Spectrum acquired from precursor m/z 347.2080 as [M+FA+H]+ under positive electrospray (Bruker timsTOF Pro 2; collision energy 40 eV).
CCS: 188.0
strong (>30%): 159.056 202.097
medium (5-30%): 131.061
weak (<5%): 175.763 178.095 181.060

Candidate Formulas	C17H24N4O (+0.8 ppm), C16H28O5 (+5.2 ppm), C10H21FN10 (+5.9 ppm); 11 CHNOPSFCl formulas within 10 ppm
Formula	C17H24N4O
Fragments	202.097 C11H12N3O+; 159.056 C9H7N2O+; 131.061 C8H7N2+
Smiles	CCC(C)N1CCN(C(=O)c2ccc3c(c2)ncn3C)CC1
Name	5-[4-(butan-2-yl)piperazine-1-carbonyl]-1-methyl-1H-1,3-benzodiazole
